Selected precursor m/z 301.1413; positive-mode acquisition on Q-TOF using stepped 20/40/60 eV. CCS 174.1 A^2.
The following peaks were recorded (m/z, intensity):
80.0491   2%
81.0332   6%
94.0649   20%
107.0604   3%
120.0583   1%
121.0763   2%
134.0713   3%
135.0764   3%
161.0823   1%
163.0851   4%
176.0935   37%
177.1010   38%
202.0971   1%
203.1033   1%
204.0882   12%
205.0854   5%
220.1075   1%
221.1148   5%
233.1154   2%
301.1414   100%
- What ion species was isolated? [M+H]+
- Write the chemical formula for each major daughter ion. 221.1148 C9H13N6O+, 204.0882 C9H10N5O+, 176.0935 C8H10N5+, 94.0649 C6H8N+, 81.0332 C5H5O+
- Anyone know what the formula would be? C14H16N6O2
- From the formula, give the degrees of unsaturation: 10
- Identify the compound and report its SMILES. Cc1nc2nc(N)nn2c(C)c1CC(=O)NCc1ccco1
